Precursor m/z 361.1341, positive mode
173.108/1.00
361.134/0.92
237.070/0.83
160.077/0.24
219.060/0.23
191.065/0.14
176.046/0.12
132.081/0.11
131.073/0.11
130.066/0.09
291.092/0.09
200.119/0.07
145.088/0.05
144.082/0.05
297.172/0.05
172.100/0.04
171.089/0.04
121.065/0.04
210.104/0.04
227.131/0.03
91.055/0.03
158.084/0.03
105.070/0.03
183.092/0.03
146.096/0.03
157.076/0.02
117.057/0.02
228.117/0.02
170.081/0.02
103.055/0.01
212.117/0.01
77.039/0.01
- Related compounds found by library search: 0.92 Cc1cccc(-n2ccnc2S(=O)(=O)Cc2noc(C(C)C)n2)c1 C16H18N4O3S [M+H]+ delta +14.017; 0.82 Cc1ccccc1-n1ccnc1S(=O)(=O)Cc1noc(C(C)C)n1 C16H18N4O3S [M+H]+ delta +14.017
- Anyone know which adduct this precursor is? [M+H]+
- Identify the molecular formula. C17H20N4O3S
- Fragmentation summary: 237.070 C11H13N2O2S+; 219.060 C11H11N2OS+; 173.108 C11H13N2+
- double_bond_equivalents: 10
- Tentative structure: CCCc1nc(CS(=O)(=O)c2nccn2-c2cc(C)cc(C)c2)no1
- Instrument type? Bruker timsTOF Pro 2
- Collision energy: 20/40/60 eV combined
- Collision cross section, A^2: 184.4
